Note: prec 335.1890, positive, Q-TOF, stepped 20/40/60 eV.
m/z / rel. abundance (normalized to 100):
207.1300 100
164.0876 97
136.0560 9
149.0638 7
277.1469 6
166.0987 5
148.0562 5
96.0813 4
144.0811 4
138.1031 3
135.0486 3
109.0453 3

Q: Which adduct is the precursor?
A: [M+H]+
Q: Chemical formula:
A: C17H23FN4O2
Q: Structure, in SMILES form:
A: COC(C)c1noc(CN2CCC(Nc3ccc(F)cc3)CC2)n1
Q: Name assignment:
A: N-(4-fluorophenyl)-1-{[3-(1-methoxyethyl)-1,2,4-oxadiazol-5-yl]methyl}piperidin-4-amine
